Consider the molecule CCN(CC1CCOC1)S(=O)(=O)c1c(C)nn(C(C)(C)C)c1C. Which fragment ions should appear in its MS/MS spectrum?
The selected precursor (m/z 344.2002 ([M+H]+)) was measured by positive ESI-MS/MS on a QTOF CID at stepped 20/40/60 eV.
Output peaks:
112.113 4 C7H14N+
128.108 13 C7H14NO+
130.123 10 C7H16NO+
159.023 42
192.070 5 C7H14NO3S+
216.081 4
288.139 100 C12H22N3O3S+
344.202 8 C16H30N3O3S+
